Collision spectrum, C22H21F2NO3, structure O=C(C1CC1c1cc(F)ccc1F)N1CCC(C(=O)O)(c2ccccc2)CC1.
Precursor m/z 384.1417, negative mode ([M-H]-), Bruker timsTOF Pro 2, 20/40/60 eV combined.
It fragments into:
93.014 6
113.021 8
133.046 8
172.076 17
175.044 14
179.031 57
190.067 11
200.108 24
292.113 17
292.150 5
320.145 100
340.152 78
CCS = 210.7
